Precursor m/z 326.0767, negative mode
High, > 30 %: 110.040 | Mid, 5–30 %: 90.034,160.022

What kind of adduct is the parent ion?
[M-H]-
State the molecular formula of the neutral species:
C17H14FN3OS
Resolved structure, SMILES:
O=C(NCc1cccnc1-c1cccs1)Nc1ccccc1F
MS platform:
Orbitrap ID-X
Energy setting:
60% (normalized)
